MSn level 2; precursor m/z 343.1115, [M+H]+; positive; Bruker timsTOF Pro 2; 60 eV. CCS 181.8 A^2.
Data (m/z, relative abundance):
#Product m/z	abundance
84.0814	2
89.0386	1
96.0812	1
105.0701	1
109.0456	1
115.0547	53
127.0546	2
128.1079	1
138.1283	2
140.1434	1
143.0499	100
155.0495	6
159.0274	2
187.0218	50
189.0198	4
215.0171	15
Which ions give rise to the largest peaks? 215.0171 C12H7O2S+; 187.0218 C11H7OS+. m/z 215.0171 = C12H7O2S+. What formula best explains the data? C18H18N2O3S. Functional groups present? amide; lactam; benzene ring; thiophene. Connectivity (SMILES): C1CCNC(=O)C(NC(=O)c2cc3c(s2)-c2ccccc2OC3)C1.
